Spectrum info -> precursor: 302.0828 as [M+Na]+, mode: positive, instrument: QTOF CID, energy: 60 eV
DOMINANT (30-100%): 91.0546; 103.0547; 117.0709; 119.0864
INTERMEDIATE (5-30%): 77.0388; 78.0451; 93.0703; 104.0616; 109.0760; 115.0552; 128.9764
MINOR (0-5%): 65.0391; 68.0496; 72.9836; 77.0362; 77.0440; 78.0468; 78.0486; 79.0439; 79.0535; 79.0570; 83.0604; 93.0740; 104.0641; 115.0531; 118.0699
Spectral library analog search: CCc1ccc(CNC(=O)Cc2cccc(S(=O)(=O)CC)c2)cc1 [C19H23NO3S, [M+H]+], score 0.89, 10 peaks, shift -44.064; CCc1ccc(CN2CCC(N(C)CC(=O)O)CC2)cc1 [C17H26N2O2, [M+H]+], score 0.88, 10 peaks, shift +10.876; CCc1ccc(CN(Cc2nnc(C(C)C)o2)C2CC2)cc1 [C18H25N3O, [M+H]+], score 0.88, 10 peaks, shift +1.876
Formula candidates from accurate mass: C14H15ClFN3 (-1.0 ppm), C14H17NO3S (+2.4 ppm), C9H12F3N5O2 (-2.6 ppm), C13H20Cl2FN (-7.5 ppm), C7H17F3N3O3P (-8.5 ppm); 24 CHNOPSFCl formulas within 10 ppm
Write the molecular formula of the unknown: C14H17NO3S
Assign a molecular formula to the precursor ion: C14H17NNaO3S+
Characteristic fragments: 91.0546 = benzyl/tropylium; 77.0388 = phenyl
Functional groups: sulfone, benzene ring
Q: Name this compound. 3-{[(2,5-dimethylphenyl)methanesulfonyl]methyl}-5-methyl-1,2-oxazole
Candidate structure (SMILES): Cc1ccc(C)c(CS(=O)(=O)Cc2cc(C)on2)c1
